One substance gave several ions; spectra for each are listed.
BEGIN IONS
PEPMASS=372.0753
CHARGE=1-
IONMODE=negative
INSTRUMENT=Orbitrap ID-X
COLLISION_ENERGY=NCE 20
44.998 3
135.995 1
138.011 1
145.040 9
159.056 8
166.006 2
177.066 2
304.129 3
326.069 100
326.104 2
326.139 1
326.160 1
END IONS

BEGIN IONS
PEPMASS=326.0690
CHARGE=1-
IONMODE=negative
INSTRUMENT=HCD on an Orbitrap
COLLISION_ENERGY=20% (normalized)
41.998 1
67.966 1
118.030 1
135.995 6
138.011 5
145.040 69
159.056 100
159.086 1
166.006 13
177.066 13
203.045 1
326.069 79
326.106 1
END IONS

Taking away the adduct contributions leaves 327.0771 from 372.0753 as [M+HCOO]-, 327.0763 from 326.0690 as [M-H]-.
- Neutral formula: C17H14ClN3O2
- Which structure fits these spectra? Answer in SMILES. O=C(Cn1cnc2ccccc2c1=O)NCc1ccc(Cl)cc1
- Which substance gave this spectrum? N-(4-chlorobenzyl)-2-(4-oxo-3(4H)-quinazolinyl)acetamide
